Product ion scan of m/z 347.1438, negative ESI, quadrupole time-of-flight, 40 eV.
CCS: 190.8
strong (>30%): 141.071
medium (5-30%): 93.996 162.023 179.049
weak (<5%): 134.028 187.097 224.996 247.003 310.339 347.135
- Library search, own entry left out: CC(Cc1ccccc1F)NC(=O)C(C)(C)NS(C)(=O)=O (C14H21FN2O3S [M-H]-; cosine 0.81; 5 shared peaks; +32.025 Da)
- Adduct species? [M-H]-
- Mass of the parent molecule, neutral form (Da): 348.1508
- Formula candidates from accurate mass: C18H24N2O3S (+0.9 ppm), C16H29O4PS (-3.9 ppm), C23H21FO2 (-4.3 ppm), C13H28ClF2N2O2P (-9.8 ppm); 66 CHNOPSFCl formulas within 10 ppm
- Which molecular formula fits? C18H24N2O3S
- Give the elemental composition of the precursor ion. C18H23N2O3S-
- Moieties: amide, sulfonamide, benzene ring
- Give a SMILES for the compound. CC(Cc1ccc2ccccc2c1)NC(=O)C(C)(C)NS(C)(=O)=O
